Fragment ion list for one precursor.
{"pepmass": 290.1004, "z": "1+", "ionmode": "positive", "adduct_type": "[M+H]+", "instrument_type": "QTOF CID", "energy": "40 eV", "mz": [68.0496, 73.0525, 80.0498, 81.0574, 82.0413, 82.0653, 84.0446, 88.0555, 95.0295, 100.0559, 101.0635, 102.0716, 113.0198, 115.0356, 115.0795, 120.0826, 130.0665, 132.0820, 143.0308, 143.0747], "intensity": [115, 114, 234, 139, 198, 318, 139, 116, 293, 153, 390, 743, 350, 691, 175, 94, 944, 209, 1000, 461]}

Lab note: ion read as [M+H]+, so M = 290.1004 - 1.0073 = 289.0931 Da.
Of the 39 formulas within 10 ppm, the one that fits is C13H14F3NO3 (+1.9 ppm, RDBE 6).
Proposed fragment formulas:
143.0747 C7H10FNO+, loss of C6H5F2O2
143.0308 C7H5F2O+, loss of C6H10FNO2
130.0665 C6H9FNO+, loss of C7H6F2O2
115.0356 C6H5F2+, loss of C7H10FNO3
113.0198 C6H3F2+, loss of C7H12FNO3
102.0716 C5H9FN+, loss of C8H6F2O3
101.0635 C5H8FN+, loss of C8H7F2O3
Proposed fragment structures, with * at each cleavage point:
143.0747 *CC(=O)N1CC(F)CC1C*
143.0308 *COc1ccc(F)cc1F
115.0356 *c1ccc(F)cc1F
113.0198 *c1ccc(F)cc1F
Which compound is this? 2-(2,4-difluorophenoxy)-1-[(2S,4S)-4-fluoro-2-(hydroxymethyl)pyrrolidin-1-yl]ethan-1-one, C13H14F3NO3, SMILES O=C(COc1ccc(F)cc1F)N1CC(F)CC1CO.
